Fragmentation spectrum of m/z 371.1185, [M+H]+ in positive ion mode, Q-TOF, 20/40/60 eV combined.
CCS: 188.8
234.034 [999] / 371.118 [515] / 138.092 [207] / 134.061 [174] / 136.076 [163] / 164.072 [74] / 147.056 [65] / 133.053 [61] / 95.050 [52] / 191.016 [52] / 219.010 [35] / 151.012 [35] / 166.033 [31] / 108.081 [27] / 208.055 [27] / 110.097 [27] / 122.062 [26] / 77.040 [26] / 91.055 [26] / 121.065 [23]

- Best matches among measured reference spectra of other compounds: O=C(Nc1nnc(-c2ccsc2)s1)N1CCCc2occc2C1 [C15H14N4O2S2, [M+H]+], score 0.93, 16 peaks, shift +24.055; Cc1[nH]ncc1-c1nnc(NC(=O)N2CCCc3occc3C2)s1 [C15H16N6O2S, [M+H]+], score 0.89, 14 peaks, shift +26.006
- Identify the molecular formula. C18H18N4O3S
- Top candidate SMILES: COc1ccc(-c2nnc(NC(=O)N3CCCc4occc4C3)s2)cc1
- Putative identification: N-[5-(4-methoxyphenyl)-1,3,4-thiadiazol-2-yl]-4H,5H,6H,7H,8H-furo[3,2-c]azepine-5-carboxamide
